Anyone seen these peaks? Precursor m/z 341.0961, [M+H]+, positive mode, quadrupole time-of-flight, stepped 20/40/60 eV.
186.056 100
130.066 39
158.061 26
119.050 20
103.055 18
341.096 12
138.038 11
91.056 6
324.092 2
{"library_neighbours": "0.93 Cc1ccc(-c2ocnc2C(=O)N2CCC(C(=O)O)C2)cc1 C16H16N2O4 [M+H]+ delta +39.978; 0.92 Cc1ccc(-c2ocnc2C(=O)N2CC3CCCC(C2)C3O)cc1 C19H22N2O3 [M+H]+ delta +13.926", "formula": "C18H16N2O3S", "groups": "amide; benzene ring", "smiles": "Cc1ccc(-c2ocnc2C(=O)Nc2ccc(S(C)=O)cc2)cc1"}
